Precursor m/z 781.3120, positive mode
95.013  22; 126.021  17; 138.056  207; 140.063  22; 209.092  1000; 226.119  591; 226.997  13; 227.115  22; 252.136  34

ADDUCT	[2M+H]+
FORMULA	C18H22N4O6
SMILES	COc1cc(C(=O)N2CCCC2CNC(=O)C(C)NC(=O)c2ccco2)on1
INSTRUMENT	Bruker timsTOF Pro 2
COLLISION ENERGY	60 eV
CCS	256.3
